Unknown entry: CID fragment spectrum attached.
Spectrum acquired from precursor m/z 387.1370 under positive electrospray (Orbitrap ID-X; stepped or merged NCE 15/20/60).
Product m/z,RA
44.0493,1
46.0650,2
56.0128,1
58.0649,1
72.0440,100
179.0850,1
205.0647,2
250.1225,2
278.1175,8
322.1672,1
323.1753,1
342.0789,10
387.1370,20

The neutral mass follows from [M+H]+ as 387.1370 - 1.0073 = 386.1297 Da.
Of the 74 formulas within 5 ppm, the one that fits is C20H22N2O4S (-0.8 ppm, RDBE 11).
How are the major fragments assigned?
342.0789 C18H16NO4S+, loss of dimethylamine or ethylamine (C2H7N)
278.1175 C18H16NO2+, loss of C2H7NO2S
72.0440 C3H6NO+, loss of C17H17NO3S
The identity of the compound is CN(C)C(=O)C1c2ccccc2-c2ccccc2C(C(=O)N(C)C)S1(=O)=O, formula C20H22N2O4S.
Mirror-image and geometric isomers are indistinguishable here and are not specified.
